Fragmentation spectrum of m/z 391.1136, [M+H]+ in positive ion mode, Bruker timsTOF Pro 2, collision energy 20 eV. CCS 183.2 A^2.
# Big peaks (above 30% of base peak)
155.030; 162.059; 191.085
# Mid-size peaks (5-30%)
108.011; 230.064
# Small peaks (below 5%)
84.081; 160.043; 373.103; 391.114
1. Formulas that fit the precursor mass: C16H20F2N2O5S (+0.6 ppm), C10H20ClFN6O7 (-0.7 ppm), C22H16ClFN4 (+4.0 ppm), C21H20F2O3S (-9.7 ppm); 173 CHNOPSFCl formulas within 10 ppm
2. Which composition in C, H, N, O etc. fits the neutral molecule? C16H20F2N2O5S
3. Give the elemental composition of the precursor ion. C16H21F2N2O5S+
4. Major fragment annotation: 191.085 C7H15N2O2S+; 162.059 C6H12NO2S+; 155.030 C8H5F2O+; 108.011 C2H6NO2S+; 84.081 C5H10N+
5. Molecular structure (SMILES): Cc1cc(C(=O)N(CC(=O)O)C2CCN(S(C)(=O)=O)CC2)c(F)cc1F
6. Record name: 2-[1-(2,4-difluoro-5-methylphenyl)-N-(1-methanesulfonylpiperidin-4-yl)formamido]acetic acid
